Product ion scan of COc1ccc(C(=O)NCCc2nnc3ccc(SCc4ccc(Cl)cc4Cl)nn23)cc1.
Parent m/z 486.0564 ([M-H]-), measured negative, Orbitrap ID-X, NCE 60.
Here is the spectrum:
strong (>30%): 133.051 [C6H5N4-] 145.051 [C7H5N4-]
medium (5-30%): 64.019 106.040 132.043 [C6H4N4-] 148.039 281.090 296.113
weak (<5%): 78.022 105.045 160.061 [C7H6N5-]
